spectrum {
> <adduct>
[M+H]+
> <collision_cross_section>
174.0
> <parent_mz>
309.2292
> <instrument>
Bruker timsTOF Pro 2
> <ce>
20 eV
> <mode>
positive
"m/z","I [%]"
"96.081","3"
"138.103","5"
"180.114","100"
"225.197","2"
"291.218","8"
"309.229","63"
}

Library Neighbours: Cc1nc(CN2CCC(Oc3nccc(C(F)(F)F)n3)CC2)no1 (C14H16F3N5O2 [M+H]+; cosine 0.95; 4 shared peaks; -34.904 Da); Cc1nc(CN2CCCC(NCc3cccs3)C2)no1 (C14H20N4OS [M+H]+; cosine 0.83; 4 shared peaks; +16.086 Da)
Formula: C16H28N4O2
Precursor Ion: C16H29N4O2+
Rdbe: 5
Smiles: Cc1nc(CN2CCCC(NCC3(O)CCCCC3)C2)no1
Name: 1-[({1-[(5-methyl-1,2,4-oxadiazol-3-yl)methyl]piperidin-3-yl}amino)methyl]cyclohexan-1-ol
